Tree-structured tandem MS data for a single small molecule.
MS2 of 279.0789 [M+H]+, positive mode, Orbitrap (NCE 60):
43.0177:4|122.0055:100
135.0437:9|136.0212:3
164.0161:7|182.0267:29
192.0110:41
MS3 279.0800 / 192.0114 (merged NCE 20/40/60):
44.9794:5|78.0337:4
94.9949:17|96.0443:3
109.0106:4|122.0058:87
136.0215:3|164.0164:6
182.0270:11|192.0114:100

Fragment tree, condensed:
C13H15N2O3S+, minus C4H9NO gives C9H6NO2S+
Q: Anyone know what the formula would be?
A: C13H14N2O3S
Q: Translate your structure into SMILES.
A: CC1(O)CN(C(=O)c2ccc3c(c2)NC(=O)CS3)C1
